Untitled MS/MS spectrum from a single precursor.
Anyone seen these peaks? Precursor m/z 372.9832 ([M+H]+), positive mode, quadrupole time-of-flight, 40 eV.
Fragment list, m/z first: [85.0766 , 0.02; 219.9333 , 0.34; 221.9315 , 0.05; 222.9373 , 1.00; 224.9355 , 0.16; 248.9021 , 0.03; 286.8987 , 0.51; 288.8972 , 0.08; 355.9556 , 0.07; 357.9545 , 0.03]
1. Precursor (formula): C11H13BrF3N2O2S+
2. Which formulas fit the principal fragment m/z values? 355.9556 C11H10BrF3NO2S+, 286.8987 C7H3BrF3O2S+, 222.9373 C7H3BrF3+
3. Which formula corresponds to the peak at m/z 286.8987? C7H3BrF3O2S+
4. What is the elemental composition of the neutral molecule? C11H12BrF3N2O2S
5. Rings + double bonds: 5
6. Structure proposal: NC1CCN(S(=O)(=O)c2ccc(Br)cc2C(F)(F)F)C1
